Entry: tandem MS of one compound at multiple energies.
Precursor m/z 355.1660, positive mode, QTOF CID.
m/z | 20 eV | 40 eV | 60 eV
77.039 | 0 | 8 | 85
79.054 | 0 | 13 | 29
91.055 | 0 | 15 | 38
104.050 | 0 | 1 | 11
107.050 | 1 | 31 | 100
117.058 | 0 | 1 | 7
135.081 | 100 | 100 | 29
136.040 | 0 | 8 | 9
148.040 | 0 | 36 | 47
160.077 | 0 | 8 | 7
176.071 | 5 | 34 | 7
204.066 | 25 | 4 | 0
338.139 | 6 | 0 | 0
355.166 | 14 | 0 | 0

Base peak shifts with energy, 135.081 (C9H11O+) first, then 107.050 (C7H7O+) at the top of the ramp.
adduct: [M+H]+
fragments: 204.066 C11H10NO3+; 176.071 C10H10NO2+; 148.040 C8H6NO2+; 135.081 C9H11O+; 107.050 C7H7O+; 104.050 C7H6N+; 91.055 C7H7+; 79.054 C6H7+
formula: C20H22N2O4
smiles: CCOc1cccc(CNC(=O)CCCn2c(=O)oc3ccccc32)c1
